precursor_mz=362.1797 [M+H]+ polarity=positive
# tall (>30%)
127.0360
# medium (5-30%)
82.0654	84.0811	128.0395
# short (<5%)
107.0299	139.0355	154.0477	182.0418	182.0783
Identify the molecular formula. C18H21F2N5O. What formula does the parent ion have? C18H22F2N5O+. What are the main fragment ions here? 127.0360 C7H5F2+; 84.0811 C5H10N+; 82.0654 C5H8N+. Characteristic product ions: 84.0811 = tetrahydropyridinium (piperidine type). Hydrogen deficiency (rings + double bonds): 10. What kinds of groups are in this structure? amide; secondary amine; benzene ring; piperidine; aryl fluoride. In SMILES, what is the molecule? C1CNCCC1n1cc(C(=O)N(Cc2ccc(F)cc2F)C2CC2)nn1. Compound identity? N-cyclopropyl-N-[(2,4-difluorophenyl)methyl]-1-(piperidin-4-yl)-1H-1,2,3-triazole-4-carboxamide. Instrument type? Bruker timsTOF Pro 2. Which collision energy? 40 eV. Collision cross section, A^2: 187.7.
